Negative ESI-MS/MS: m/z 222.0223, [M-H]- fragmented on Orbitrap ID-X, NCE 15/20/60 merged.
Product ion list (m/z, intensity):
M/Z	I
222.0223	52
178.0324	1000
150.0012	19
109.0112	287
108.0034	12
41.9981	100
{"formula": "C10H9NO3S", "smiles": "c1ccc2c(=O)n(C(C)C(=O)O)sc2c1"}
